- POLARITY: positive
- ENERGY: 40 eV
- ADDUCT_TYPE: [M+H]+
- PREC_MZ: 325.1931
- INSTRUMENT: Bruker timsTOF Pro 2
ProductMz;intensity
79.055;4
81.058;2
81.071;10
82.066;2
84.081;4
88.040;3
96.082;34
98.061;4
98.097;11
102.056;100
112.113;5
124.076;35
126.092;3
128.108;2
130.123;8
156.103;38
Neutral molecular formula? C17H25FN2O3
Structural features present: methoxy; urea; benzene ring; piperidine; aryl fluoride
Structural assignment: COCC1CCCN(C(=O)NCC(OC)c2ccc(F)cc2)C1
Which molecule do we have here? N-[2-(4-fluorophenyl)-2-methoxyethyl]-3-(methoxymethyl)piperidine-1-carboxamide
